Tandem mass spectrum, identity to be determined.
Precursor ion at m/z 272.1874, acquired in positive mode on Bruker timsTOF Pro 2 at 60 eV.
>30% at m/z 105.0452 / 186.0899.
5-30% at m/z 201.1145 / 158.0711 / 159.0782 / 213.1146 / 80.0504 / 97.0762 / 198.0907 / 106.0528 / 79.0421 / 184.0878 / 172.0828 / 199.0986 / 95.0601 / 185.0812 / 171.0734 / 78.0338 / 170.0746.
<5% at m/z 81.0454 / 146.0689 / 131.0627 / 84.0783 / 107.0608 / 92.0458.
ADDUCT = [M+H]+
FORMULA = C15H21N5
SMILES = C(Nc1cc(CC)nc(-c2ccncc2)n1)C(C)CN
